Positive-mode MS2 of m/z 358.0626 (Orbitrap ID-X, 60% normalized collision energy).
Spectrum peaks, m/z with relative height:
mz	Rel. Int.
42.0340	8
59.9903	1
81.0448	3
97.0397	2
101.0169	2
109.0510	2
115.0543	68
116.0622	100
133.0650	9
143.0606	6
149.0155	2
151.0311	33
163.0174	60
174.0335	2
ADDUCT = [M+H]+
FORMULA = C14H16ClN3O4S
SMILES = Cn1cnc(S(=O)(=O)NCC(Cc2ccccc2Cl)C(=O)O)c1
